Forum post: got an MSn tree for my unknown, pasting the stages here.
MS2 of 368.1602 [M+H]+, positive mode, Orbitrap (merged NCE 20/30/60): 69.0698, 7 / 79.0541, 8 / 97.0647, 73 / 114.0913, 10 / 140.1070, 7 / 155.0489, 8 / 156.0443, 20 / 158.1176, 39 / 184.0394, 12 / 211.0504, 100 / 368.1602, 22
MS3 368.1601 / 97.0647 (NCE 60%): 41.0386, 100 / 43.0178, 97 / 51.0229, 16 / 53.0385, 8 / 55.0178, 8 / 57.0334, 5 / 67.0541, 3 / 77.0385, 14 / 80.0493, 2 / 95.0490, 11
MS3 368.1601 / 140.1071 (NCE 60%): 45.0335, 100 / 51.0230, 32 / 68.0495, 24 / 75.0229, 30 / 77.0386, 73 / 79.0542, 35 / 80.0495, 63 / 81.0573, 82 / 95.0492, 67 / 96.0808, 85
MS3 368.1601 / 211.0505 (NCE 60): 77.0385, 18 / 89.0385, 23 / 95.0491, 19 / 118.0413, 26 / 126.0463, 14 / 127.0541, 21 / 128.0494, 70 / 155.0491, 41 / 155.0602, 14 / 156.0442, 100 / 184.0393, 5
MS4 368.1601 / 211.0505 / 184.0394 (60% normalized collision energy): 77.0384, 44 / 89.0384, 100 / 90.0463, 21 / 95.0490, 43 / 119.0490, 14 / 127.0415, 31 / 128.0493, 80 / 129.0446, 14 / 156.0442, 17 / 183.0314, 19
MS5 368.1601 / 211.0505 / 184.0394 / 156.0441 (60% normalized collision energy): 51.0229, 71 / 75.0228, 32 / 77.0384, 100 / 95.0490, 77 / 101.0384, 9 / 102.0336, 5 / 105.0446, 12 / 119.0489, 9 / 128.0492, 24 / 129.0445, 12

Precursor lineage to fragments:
C20H22N3O4+, minus C14H13N3O3 gives C6H9O+
C20H22N3O4+, minus C12H8N2O3 gives C8H14NO+
C20H22N3O4+, minus C8H15NO2 gives C12H7N2O2+, minus CHN gives C11H6NO2+, minus CO gives C10H6NO+
Suggest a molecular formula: C20H21N3O4
Translate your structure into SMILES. O=C(c1cn[nH]c1-c1cc2ccccc2o1)N1CCOC2(CCCOC2)C1
